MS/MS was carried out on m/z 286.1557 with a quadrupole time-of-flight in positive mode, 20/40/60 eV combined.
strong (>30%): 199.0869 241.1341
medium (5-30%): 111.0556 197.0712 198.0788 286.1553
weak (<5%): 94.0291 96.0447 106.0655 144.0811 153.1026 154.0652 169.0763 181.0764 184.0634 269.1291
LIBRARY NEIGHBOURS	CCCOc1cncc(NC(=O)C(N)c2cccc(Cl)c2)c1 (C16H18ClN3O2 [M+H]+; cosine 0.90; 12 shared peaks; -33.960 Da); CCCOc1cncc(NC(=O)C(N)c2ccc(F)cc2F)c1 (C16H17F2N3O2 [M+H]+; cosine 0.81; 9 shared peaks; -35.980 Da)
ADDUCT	[M+H]+
FORMULA	C16H19N3O2
NAME	2-amino-2-phenyl-N-(5-propoxypyridin-3-yl)acetamide
SMILES	CCCOc1cncc(NC(=O)C(N)c2ccccc2)c1
